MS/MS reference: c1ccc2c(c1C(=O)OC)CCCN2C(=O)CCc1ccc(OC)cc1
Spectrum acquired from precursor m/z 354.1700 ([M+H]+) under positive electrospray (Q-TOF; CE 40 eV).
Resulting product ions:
Ion at 91.055, int. 3 / Ion at 120.081, int. 3 / Ion at 121.065, int. 100 / Ion at 132.082, int. 4 / Ion at 133.089, int. 3 / Ion at 160.076, int. 12 / Ion at 164.072, int. 8 / Ion at 192.103, int. 8
